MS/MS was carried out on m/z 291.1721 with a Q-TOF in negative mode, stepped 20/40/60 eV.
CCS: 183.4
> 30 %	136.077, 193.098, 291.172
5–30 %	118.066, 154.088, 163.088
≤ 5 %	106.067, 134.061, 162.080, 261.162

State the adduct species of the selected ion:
[M-H]-
Neutral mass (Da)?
292.1787
Formulas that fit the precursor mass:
C16H24N2O3 (+2.3 ppm), C15H29ClO3 (-3.9 ppm), C11H25ClN6O (+5.3 ppm), C13H28N2O3S (-9.2 ppm); 13 CHNOPSFCl formulas within 10 ppm
Which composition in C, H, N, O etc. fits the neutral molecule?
C16H24N2O3
What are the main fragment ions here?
193.098 C10H13N2O2-, 163.088 C9H11N2O-, 154.088 C8H12NO2-, 136.077 C8H10NO-, 118.066 C8H8N-
Propose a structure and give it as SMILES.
CC(C)CCC(=O)NCC(=O)Nc1ccc(CCO)cc1
Compound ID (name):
N-({[4-(2-hydroxyethyl)phenyl]carbamoyl}methyl)-4-methylpentanamide
